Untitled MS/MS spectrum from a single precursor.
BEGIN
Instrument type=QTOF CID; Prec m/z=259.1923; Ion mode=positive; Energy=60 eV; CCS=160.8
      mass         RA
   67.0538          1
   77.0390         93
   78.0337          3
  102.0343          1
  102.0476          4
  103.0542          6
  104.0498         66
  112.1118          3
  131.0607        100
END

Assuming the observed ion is [M+H]+, M is 259.1923 - 1.0073 = 258.1850 Da.
Note: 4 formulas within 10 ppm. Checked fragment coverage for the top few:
C12H23FN4O -2.2 ppm, 3%
C15H22N4 +2.2 ppm, 100%
C14H27ClN2 -4.9 ppm, 1%
Fragment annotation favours C15H22N4, with a +2.2 ppm error and RDBE of 7.
Observed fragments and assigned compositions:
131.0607 C8H7N2+, loss of C7H16N2
77.0390 C6H5+, loss of C9H18N4; phenyl
Q: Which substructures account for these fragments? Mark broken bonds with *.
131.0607 *Cc1n[nH]c2ccccc12
Verdict: C1(N)CCCCCN(Cc2n[nH]c3ccccc23)C1 (formula C15H22N4).
FYI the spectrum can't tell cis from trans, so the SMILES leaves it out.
